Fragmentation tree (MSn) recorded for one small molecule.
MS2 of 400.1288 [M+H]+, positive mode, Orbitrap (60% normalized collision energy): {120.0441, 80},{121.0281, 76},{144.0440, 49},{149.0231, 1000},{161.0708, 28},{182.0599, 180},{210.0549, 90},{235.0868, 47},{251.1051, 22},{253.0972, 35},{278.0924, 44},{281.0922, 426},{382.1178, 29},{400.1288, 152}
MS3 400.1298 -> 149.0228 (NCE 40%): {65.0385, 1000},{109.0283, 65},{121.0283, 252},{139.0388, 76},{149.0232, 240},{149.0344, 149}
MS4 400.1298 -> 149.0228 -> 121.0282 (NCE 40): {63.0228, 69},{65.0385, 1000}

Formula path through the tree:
C23H18N3O4+ -(C15H13N3O)-> C8H5O3+ -(CO)-> C7H5O2+
What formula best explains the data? C23H17N3O4. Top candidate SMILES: Cc1nc2ccccc2c(=O)n1-c1cccc(NC(=O)c2ccc3c(c2)OCO3)c1.
